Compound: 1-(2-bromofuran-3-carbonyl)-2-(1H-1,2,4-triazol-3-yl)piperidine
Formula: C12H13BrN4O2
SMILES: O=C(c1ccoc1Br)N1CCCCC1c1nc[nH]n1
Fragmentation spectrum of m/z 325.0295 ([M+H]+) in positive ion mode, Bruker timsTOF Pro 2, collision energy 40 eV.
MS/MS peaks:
over 30%: m/z 172.924 [C5H2BrO2+]
5 to 30%: m/z 130.913, 136.087 [C7H10N3+]
up to 5%: m/z 116.934 [C3H2Br+]
